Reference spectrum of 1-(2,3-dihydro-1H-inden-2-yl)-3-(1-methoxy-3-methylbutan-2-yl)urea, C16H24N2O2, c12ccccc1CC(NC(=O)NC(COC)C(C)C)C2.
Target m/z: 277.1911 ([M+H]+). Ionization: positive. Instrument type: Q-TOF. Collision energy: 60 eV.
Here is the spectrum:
(115.055,100)
(117.070,57)
(91.054,47)
(69.070,9)
(116.063,7)
CCS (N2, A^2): 165.9
